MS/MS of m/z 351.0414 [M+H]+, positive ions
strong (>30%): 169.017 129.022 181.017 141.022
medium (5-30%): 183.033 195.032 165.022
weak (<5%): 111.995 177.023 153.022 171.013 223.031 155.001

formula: C15H12Cl2N4O2
fragments: 181.017 C8H6ClN2O+, 169.017 C7H6ClN2O+, 129.022 C5H6ClN2+
smiles: O=C(Nc1ncccc1Cl)C1CC1C(=O)Nc1ncccc1Cl
name: (1R,2R)-N1,N2-bis(3-chloropyridin-2-yl)cyclopropane-1,2-dicarboxamide
instrument: Bruker timsTOF Pro 2
collision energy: 40 eV
ccs: 245.0
